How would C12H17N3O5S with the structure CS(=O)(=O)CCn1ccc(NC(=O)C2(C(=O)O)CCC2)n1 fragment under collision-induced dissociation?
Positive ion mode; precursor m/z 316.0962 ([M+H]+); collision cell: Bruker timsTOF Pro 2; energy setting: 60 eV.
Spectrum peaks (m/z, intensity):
strong (>30%): 81.001 [CH5O2S+] 83.049 [C5H7O+] 107.017 [C3H7O2S+] 109.028 [C6H5O2+] 162.067 [C8H8N3O+]
medium (5-30%): 78.986 [CH3O2S+] 84.056 [C3H6N3+] 107.048 110.035 [C4H4N3O+] 110.072 [C5H8N3+] 120.056 [C6H6N3+] 134.072 [C7H8N3+] 135.043 136.051 [C6H6N3O+] 146.072 [C8H8N3+] 148.050 [C7H6N3O+]
CCS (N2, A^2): 172.0
